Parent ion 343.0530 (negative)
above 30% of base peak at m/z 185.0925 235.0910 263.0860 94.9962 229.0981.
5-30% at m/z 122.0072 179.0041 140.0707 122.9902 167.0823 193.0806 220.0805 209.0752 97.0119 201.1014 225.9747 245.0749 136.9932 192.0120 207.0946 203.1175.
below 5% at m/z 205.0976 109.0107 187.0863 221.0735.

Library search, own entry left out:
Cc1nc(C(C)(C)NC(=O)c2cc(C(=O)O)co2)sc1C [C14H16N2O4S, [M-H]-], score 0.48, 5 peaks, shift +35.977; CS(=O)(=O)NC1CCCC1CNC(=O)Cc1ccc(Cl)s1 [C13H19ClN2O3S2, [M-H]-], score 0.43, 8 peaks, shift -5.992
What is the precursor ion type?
[M-H]-
Candidate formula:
C14H17ClN2O4S
Proposed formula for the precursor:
C14H16ClN2O4S-
functional_groups:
carboxylic acid; amide; lactam; thiophene; aryl chloride
What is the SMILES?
O=C(O)CN1CCCCC(NC(=O)Cc2ccc(Cl)s2)C1=O
Instrument:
Bruker timsTOF Pro 2
Which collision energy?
40 eV
Collision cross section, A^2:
176.5
